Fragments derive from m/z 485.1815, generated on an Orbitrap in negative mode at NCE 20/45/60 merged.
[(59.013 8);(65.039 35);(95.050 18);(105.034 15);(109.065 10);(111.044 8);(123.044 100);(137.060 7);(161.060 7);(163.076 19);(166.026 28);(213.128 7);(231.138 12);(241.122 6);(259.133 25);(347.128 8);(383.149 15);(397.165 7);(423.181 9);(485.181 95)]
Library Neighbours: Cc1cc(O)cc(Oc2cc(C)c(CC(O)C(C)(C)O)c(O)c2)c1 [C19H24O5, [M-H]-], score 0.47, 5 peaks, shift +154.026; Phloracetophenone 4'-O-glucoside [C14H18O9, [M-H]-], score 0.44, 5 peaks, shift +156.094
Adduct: [M-H]-
Candidate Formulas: C26H30O9 (-0.4 ppm), C22H32ClF5N2S (-1.5 ppm), C15H31F4N4O7P (+4.4 ppm), C21H32FN4O4PS (+4.5 ppm); 154 CHNOPSFCl formulas within 5 ppm
Formula: C26H30O9
Fragments: 166.026 C8H6O4-; 123.044 C7H7O2-; 65.039 C5H5-
Rdbe: 12
Groups: lactone, ketone, alcohol, furan, epoxide
Name: Rutaevin
Smiles: CC1(C)OC2CC(=O)OCC23C1C(=O)C(O)C1(C)C3CCC2(C)C(c3ccoc3)OC(=O)C3OC321
Reported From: Tetradium glabrifolium, Tetradium ruticarpum and 4 more
